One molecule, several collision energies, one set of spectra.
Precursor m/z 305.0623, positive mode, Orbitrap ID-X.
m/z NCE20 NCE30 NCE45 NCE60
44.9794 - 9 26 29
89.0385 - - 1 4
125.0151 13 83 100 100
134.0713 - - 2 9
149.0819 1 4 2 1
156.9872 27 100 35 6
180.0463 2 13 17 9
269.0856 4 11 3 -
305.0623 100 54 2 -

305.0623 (C14H14ClN4S+) is most intense at low collision energy but is overtaken by 125.0151 (C7H6Cl+) at high collision energy.
Adduct: [M+H]+
Fragments: 269.0856 C14H13N4S+; 180.0463 C7H8N4S+; 156.9872 C7H6ClS+; 125.0151 C7H6Cl+; 44.9794 CHS+
Formula: C14H13ClN4S
Smiles: Cc1cc(C)n2c(SCc3ccccc3Cl)nnc2n1
